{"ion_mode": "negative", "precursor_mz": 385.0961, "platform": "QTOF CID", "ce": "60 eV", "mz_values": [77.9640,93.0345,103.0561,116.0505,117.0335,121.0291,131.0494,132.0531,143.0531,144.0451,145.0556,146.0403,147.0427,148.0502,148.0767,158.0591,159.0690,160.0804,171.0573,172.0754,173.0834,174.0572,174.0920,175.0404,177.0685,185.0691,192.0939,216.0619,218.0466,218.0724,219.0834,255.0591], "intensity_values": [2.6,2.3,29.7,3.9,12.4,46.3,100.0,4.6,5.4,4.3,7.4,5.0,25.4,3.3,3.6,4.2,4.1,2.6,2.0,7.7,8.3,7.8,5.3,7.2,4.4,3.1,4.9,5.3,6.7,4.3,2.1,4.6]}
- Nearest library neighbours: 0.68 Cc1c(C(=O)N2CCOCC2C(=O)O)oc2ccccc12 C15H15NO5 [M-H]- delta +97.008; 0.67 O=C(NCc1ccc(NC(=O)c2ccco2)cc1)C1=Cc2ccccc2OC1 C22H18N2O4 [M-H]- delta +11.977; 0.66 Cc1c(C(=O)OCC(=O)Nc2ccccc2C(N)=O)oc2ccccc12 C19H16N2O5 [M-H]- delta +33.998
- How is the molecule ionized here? [M-H]-
- Proposed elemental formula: C20H19ClN2O4
- Write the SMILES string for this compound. O=C(O)c1ccc(CCC(=O)N2CCNC(=O)C2c2ccccc2Cl)cc1
